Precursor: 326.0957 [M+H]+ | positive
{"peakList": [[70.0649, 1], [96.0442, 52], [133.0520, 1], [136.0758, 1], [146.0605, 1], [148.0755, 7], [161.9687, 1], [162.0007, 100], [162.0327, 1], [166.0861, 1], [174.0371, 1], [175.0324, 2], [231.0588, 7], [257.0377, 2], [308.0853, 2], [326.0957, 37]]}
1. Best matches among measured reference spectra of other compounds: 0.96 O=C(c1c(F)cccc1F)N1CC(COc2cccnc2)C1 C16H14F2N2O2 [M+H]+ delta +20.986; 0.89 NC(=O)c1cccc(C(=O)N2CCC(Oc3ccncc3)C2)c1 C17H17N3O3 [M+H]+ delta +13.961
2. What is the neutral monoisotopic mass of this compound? 325.0885
3. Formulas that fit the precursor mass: C17H15N3O2S (-0.2 ppm), C11H14F3N3O5 (-0.4 ppm), C13H18ClF2NO4 (-2.5 ppm), C11H21Cl2N5S (-3.2 ppm), C10H12FN9OS (+4.5 ppm); 31 CHNOPSFCl formulas within 5 ppm
4. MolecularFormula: C17H15N3O2S
5. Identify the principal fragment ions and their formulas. 231.0588 C12H11N2OS+; 162.0007 C8H4NOS+; 96.0442 C5H6NO+
6. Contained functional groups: amide; benzene ring; pyridine; thiazole
7. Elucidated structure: c1(C(=O)N2CC(COc3cccnc3)C2)ccc2ncsc2c1
8. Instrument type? Orbitrap ID-X
9. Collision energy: NCE 30%
